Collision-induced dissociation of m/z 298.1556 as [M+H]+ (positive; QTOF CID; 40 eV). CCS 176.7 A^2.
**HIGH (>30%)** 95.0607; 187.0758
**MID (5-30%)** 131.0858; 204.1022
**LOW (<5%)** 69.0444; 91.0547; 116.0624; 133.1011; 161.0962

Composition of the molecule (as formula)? C17H19N3O2
Can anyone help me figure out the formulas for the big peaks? 204.1022 C12H14NO2+, 187.0758 C12H11O2+, 133.1011 C10H13+, 131.0858 C10H11+, 95.0607 C5H7N2+
Deduced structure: Cc1ccc(C)c2c(C)c(C(=O)NC(C)c3ncc[nH]3)oc12
